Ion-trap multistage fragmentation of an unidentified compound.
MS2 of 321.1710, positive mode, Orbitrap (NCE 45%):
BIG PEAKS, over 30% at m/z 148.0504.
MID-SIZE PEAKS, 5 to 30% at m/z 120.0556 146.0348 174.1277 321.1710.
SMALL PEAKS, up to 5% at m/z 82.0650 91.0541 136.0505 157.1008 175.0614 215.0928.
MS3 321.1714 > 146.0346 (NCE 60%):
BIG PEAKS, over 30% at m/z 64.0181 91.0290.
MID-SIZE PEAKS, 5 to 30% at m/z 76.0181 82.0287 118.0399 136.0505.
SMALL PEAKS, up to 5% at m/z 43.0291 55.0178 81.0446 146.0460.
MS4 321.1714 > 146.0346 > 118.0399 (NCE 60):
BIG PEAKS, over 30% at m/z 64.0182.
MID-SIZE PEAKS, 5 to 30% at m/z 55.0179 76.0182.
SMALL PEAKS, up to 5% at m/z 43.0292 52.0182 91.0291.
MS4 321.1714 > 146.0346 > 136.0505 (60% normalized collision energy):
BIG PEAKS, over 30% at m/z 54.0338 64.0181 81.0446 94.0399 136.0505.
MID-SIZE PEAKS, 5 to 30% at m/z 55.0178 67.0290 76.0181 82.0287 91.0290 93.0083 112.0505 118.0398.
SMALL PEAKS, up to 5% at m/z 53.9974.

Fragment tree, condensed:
C19H21N4O+ -(C12H17N)-> C7H4N3O+ -(CO)-> C6H4N3+
- How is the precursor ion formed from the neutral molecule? [M+H]+
- Determine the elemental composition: C19H20N4O
- What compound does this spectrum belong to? 1-{3H-imidazo[4,5-b]pyridine-6-carbonyl}-3-methyl-4-phenylpiperidine
- Top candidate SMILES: c12nc[nH]c1cc(C(=O)N1CCC(c3ccccc3)C(C)C1)cn2
